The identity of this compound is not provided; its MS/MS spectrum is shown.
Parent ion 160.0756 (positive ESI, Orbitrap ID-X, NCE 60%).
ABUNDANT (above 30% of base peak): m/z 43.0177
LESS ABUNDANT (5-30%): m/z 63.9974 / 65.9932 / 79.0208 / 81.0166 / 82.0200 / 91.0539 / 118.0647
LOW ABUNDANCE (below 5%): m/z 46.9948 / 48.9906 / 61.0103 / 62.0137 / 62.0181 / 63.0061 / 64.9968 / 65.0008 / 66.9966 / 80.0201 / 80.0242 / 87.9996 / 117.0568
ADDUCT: [M+H]+
FORMULA: C10H9NO
SMILES: CC(=O)c1c[nH]c2ccccc12
NAME: 3-Acetylindole
REPORTED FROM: Strychnos cathayensis
